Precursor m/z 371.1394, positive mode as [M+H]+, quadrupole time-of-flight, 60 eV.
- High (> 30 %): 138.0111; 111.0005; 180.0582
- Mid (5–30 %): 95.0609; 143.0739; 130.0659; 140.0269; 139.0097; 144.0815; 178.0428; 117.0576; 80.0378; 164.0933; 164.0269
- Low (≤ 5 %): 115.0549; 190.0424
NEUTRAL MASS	370.1309
CANDIDATE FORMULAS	C17H32Cl2S2 (-0.3 ppm), C18H19ClN6O (+3.3 ppm), C21H17F3N2O (+7.6 ppm); 105 CHNOPSFCl formulas within 10 ppm
FORMULA	C18H19ClN6O
FRAGMENTS	180.0582 C10H11ClN+; 143.0739 C10H9N+; 138.0111 C7H5ClN+; 111.0005 C6H4Cl+; 95.0609 C5H7N2+
RDBE	12
SMILES	CN(C)c1cnc(-c2noc(C3CCN(c4ccccc4Cl)C3)n2)cn1
